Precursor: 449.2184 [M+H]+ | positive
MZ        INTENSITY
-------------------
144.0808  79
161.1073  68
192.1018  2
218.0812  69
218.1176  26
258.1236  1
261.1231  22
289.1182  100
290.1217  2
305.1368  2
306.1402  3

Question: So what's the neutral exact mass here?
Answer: 448.2111
Question: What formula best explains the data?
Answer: C25H28N4O4
Question: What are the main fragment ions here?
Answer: 289.1182 C15H17N2O4+, 261.1231 C14H17N2O3+, 218.0812 C12H12NO3+, 161.1073 C10H13N2+, 144.0808 C10H10N+
Question: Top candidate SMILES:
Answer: COc1ccc(OC)c2c1cc(C(=O)NC(C)C(=O)NCCc1c[nH]c3ccccc13)n2C
Question: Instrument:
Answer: Orbitrap ID-X
Question: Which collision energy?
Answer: NCE 20%
